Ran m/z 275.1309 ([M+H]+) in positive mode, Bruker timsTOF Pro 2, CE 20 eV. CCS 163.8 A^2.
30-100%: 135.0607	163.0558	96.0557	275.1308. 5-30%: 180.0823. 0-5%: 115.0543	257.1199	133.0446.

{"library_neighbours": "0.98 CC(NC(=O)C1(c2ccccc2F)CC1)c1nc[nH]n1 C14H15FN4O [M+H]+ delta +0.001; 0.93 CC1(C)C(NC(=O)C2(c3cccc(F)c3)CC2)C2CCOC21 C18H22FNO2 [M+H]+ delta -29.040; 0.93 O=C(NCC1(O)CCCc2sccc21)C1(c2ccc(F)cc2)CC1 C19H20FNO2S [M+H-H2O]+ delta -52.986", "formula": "C14H15FN4O", "smiles": "CC(NC(=O)C1(c2cccc(F)c2)CC1)c1nc[nH]n1"}
